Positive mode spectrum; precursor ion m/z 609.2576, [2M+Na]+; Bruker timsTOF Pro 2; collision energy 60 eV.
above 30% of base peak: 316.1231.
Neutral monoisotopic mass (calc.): 293.1340
Which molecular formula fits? C15H17F2N3O
